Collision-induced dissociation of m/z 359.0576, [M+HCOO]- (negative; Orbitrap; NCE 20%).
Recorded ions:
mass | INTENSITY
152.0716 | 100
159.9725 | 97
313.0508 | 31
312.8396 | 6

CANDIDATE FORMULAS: C10H19O7PS (+1.5 ppm), C14H16Cl2N2O2 (+1.6 ppm), C14H12F2O6 (-2.5 ppm), C6H14ClF3N4O5 (-3.5 ppm); 38 CHNOPSFCl formulas within 5 ppm
FORMULA: C14H16Cl2N2O2
FRAGMENTS: 313.0508 C14H15Cl2N2O2-; 159.9725 C6H4Cl2N-; 152.0716 C8H10NO2-
NEUTRAL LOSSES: CH2O2 (formic acid from the adduct) to 313.0508
SMILES: NC(=O)C1CCCCC1C(=O)Nc1ccc(Cl)c(Cl)c1
NAME: Lu AF21934
